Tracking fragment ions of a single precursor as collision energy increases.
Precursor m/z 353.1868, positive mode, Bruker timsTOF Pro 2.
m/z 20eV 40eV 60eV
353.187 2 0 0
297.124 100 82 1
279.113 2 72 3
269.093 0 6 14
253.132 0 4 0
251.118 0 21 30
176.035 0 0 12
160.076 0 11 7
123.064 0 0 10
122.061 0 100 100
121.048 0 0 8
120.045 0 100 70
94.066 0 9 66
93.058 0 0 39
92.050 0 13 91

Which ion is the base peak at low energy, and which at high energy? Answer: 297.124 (C17H17N2O3+) and 122.061 (C7H8NO+), respectively.
1. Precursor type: [M+H]+
2. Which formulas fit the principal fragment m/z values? 297.124 C17H17N2O3+, 279.113 C17H15N2O2+, 269.093 C15H13N2O3+, 251.118 C16H15N2O+, 160.076 C10H10NO+, 122.061 C7H8NO+, 120.045 C7H6NO+, 94.066 C6H8N+
3. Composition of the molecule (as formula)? C21H24N2O3
4. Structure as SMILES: Cc1ccc(C(=O)N2CCCc3cc(C(=O)OC(C)(C)C)ccc32)cn1
